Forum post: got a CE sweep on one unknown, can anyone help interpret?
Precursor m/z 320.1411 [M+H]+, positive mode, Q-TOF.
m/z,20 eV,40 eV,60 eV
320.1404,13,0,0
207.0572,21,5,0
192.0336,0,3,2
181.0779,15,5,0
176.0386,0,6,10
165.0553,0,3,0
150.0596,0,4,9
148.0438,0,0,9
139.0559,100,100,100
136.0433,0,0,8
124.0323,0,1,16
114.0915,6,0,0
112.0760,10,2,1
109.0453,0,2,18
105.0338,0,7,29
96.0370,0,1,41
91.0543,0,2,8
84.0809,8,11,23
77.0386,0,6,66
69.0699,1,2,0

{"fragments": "207.0572 C10H8FN2O2+; 181.0779 C9H10FN2O+; 176.0386 C9H5FN2O+; 139.0559 C8H8FO+; 109.0453 C7H6F+; 105.0338 C7H5O+; 96.0370 C6H5F+; 84.0809 C5H10N+", "formula": "C16H18FN3O3", "smiles": "COc1ccc(Cc2noc(C3(C)CCCNC3=O)n2)cc1F", "name": "3-{3-[(3-fluoro-4-methoxyphenyl)methyl]-1,2,4-oxadiazol-5-yl}-3-methylpiperidin-2-one"}
